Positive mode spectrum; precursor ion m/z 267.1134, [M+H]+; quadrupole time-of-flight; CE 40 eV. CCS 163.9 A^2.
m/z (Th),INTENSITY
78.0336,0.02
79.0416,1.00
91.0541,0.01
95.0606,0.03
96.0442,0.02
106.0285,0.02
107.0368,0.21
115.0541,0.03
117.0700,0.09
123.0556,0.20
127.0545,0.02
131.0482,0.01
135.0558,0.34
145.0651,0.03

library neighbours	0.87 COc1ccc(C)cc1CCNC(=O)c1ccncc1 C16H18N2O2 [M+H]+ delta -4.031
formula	C16H14N2O2
groups	amide; benzene ring; pyridine; furan
smiles	O=C(NCCc1cc2ccccc2o1)c1ccncc1
